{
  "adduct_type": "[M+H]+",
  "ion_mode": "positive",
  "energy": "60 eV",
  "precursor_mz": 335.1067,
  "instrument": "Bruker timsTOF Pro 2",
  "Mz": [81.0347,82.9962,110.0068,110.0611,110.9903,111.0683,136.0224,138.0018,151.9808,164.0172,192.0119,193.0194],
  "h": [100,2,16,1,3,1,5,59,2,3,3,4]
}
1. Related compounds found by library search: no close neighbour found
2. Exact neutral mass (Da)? 334.0987
3. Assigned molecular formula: C16H18N2O4S
4. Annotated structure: COC(=O)c1ccsc1N1CCC(N(C)Cc2ccco2)C1=O
